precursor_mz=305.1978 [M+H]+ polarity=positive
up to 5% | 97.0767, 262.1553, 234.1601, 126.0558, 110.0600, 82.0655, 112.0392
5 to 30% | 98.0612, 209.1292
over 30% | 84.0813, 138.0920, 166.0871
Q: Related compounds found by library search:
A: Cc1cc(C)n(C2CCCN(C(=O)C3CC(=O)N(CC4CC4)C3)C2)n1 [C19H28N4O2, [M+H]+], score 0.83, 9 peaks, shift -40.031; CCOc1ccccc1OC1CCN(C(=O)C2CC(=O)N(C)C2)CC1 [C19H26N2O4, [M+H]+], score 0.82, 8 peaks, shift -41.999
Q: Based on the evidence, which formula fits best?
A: C16H24N4O2
Q: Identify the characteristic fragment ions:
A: 84.0813 = tetrahydropyridinium (piperidine type)
Q: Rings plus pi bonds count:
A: 7
Q: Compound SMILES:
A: Cc1cc(C)n(C2CCCN(C(=O)C3CC(=O)N(C)C3)C2)n1
Q: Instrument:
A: Bruker timsTOF Pro 2
Q: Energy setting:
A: 40 eV
Q: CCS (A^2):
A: 168.5
